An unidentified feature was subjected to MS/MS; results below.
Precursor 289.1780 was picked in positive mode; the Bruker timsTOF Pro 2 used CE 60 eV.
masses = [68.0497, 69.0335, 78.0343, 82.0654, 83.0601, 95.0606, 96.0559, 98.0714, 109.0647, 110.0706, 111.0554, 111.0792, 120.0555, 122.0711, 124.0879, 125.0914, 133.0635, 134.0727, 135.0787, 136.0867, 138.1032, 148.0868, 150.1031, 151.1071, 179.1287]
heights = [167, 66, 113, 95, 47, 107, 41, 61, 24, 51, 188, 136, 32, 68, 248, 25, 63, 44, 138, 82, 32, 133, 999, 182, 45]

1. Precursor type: [M+H]+
2. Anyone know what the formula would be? C14H20N6O
3. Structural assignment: CCc1nc2n(n1)CC(NCc1nnc(C3CC3)o1)CC2
4. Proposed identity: N-[(5-cyclopropyl-1,3,4-oxadiazol-2-yl)methyl]-2-ethyl-5H,6H,7H,8H-[1,2,4]triazolo[1,5-a]pyridin-6-amine
